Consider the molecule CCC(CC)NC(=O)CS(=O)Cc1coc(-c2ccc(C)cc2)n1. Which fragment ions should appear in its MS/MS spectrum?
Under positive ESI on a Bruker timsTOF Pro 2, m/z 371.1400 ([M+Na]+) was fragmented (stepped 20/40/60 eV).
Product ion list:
No.	Mass	height [%]
1	108.078	3
2	122.057	5
3	151.096	3
4	158.071	3
5	182.062	5
6	198.056	7
7	199.064	95
8	212.067	4
9	226.134	7
10	371.141	100
CCS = 275.3
